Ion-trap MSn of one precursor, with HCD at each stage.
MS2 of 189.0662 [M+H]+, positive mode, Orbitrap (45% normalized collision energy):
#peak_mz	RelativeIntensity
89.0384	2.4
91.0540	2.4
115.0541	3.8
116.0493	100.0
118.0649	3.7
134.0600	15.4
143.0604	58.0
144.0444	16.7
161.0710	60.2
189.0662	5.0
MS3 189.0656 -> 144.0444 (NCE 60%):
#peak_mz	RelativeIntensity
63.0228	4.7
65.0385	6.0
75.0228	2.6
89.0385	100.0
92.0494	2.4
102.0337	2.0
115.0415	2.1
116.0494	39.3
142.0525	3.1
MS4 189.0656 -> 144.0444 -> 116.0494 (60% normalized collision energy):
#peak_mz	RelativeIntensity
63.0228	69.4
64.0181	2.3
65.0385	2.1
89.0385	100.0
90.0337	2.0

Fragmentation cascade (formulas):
C10H9N2O2+ -(CH3NO)-> C9H6NO+ -(CO)-> C8H6N+
formula	C10H8N2O2
name	2-(1H-imidazol-2-yl)benzoic acid
smiles	O=C(O)c1ccccc1-c1ncc[nH]1
